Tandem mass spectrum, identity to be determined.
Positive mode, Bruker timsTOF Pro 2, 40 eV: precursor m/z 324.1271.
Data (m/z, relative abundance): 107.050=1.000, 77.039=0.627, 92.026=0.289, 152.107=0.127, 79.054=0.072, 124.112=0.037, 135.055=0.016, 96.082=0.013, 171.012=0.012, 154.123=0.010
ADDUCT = [M+H-H2O]+
FORMULA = C16H23NO5S
SMILES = COc1cccc(S(=O)(=O)N2CCCCC2CCCC(=O)O)c1
NAME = 4-[1-(3-methoxybenzenesulfonyl)piperidin-2-yl]butanoic acid
